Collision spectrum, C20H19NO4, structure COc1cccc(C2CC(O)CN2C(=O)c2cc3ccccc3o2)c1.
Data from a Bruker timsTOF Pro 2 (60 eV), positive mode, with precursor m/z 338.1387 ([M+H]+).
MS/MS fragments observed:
abundant (30-100%) at m/z 145.0288	89.0392.
less abundant (5-30%) at m/z 144.0574	128.0616	127.0550	116.0628	115.0549.
low abundance (0-5%) at m/z 131.0492	101.0399.
Ion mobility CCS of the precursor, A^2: 181.9
